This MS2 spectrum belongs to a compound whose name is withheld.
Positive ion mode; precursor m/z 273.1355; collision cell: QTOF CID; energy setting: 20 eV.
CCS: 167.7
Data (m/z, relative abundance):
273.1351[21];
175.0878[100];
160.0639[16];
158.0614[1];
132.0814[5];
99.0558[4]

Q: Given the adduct [M+H]+, what is the neutral mass? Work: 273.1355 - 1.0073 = 272.1282 Da.
Taking C14H16N4O2 from the 19 candidates at 10 ppm (+3.3 ppm error, RDBE 9).
Given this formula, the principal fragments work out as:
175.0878 C10H11N2O+, loss of C4H6N2O
160.0639 C9H8N2O+, loss of C5H9N2O
132.0814 C9H10N+, loss of C5H7N3O2
99.0558 C4H7N2O+, loss of C10H10N2O
Assign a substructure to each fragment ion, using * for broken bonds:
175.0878 *CNc1cccc2c1CCNC2=O
160.0639 *Nc1cccc2c1CCNC2=O
99.0558 *c1nc(CC)no1
Formula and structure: C14H16N4O2; c1(CC)noc(CNc2cccc3c2CCNC3=O)n1
